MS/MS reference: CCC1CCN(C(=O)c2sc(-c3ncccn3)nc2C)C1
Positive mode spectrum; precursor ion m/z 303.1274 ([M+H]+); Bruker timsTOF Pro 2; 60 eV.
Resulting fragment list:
106.0406 <100>;
123.0020 <69> C5H3N2S+;
176.0289 <29> C8H6N3S+;
70.9956 <22>;
79.0295 <22> C4H3N2+;
178.0441 <16> C8H8N3S+;
204.0231 <12> C9H6N3OS+;
136.0100 <10> C6H4N2S+;
190.0443 <6>;
98.0965 <5> C6H12N+;
191.0521 <5>;
143.0488 <5>
